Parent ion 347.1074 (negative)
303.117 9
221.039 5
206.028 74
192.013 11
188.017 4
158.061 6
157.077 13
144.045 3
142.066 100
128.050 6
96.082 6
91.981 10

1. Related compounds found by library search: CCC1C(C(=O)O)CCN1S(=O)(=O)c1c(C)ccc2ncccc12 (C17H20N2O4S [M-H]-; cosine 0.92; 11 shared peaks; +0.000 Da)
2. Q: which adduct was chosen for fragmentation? [M-H]-
3. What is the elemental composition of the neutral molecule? C17H20N2O4S
4. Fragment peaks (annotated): 206.028 C10H8NO2S-; 192.013 C9H6NO2S-; 142.066 C10H8N-
5. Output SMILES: CCC1C(C(=O)O)CCN1S(=O)(=O)c1c(C)ccc2cccnc12
6. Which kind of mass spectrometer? Bruker timsTOF Pro 2
7. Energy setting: 40 eV
8. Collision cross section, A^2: 180.2
